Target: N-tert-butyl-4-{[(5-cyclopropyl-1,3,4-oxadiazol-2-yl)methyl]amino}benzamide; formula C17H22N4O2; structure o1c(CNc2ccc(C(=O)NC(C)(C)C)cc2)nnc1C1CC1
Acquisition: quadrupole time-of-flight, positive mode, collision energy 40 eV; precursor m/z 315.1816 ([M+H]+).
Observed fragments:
#1 242.093 | 5 C13H12N3O2+
#2 205.134 | 4 C12H17N2O+
#3 175.051 | 3
#4 149.071 | 100 C8H9N2O+
#5 132.045 | 23 C8H6NO+
#6 111.056 | 38 C5H7N2O+
#7 106.065 | 16 C7H8N+
#8 69.034 | 2 C4H5O+
CCS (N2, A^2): 189.0
